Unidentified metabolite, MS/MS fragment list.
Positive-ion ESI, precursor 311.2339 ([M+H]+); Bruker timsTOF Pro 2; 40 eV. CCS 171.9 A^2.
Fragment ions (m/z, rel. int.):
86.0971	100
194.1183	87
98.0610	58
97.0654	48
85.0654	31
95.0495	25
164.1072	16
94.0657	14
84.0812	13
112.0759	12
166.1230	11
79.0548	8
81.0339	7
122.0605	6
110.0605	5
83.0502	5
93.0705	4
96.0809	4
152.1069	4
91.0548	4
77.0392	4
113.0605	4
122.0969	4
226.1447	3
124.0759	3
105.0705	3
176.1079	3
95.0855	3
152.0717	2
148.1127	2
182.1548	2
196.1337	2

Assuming [M+H]+, what neutral mass results? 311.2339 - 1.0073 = 310.2266 Da.
Formula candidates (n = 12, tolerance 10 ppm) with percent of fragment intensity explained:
C10H30N8OS +1.0 ppm, 48%
C17H30N2O3 +3.2 ppm, 99%
C15H27FN6 -4.8 ppm, 39%
C10H27FN8O2 +8.1 ppm, 48%
m/z 113.0605 -> C6H9O2+ (from C17H30N2O3); no match within C10H30N8OS.
Since C17H30N2O3 explains more fragment intensity than any rival, it was chosen (+3.2 ppm, RDBE 4).
Major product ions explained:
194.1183 C11H16NO2+, loss of C6H15NO
164.1072 C10H14NO+, loss of C7H17NO2
98.0610 C5H8NO+, loss of C12H23NO2
97.0654 C6H9O+, loss of C11H22N2O2
95.0495 C6H7O+, loss of C11H24N2O2
86.0971 C5H12N+, loss of C12H19NO3
85.0654 C5H9O+, loss of C12H22N2O2
These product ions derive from COC(C(=O)NCC1(N2CCCCC2)CCOCC1)C1CC1, molecular formula C17H30N2O3.
